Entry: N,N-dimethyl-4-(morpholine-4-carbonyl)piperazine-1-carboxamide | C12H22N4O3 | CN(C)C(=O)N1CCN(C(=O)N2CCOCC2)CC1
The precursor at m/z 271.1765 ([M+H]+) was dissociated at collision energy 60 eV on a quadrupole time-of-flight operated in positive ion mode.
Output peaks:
Product m/z: 70.0287; 72.0444; 114.0556
int: 0.39; 1.00; 0.07
assignment: C3H4NO+; C3H6NO+; C5H8NO2+
Ion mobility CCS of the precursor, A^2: 157.7
